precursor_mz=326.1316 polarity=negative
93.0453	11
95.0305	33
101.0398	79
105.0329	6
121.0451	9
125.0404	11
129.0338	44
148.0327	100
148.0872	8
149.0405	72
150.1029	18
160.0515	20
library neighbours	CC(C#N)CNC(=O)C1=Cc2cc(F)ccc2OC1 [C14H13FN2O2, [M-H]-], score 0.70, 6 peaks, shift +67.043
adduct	[M-H]-
candidate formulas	C12H26ClN3O3S (+1.6 ppm), C18H18FN3O2 (+1.7 ppm), C13H18F5N3O (+5.7 ppm), C11H23FN3O5P (+9.0 ppm); 40 CHNOPSFCl formulas within 10 ppm
formula	C18H18FN3O2
precursor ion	C18H17FN3O2-
fragments	150.1029 C8H12N3-, 149.0405 C9H6FO-, 129.0338 C9H5O-, 101.0398 C8H5-, 93.0453 C5H5N2-
smiles	Cc1ccc(F)c2oc(C(=O)N3CCCC(c4ncc[nH]4)C3)cc12
name	1-(7-fluoro-4-methyl-1-benzofuran-2-carbonyl)-3-(1H-imidazol-2-yl)piperidine
instrument	Bruker timsTOF Pro 2
collision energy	60 eV
ccs	176.0
